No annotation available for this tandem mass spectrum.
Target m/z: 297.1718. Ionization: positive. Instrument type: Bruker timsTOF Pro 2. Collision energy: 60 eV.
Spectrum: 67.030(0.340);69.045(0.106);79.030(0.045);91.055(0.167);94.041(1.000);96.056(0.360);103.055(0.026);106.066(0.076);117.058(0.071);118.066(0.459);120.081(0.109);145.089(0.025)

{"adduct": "[M+H]+", "neutral_mass": "296.1637", "precursor_ion": "C17H21N4O+", "fragments": "120.081 C8H10N+; 118.066 C8H8N+; 117.058 C8H7N+; 106.066 C7H8N+; 96.056 C4H6N3+; 94.041 C4H4N3+; 91.055 C7H7+; 79.030 C4H3N2+", "diagnostic_ions": "91.055 = benzyl/tropylium", "formula": "C17H20N4O", "smiles": "O=C(c1nccnc1N)N1CC(C(C)(C)C)c2ccccc21"}
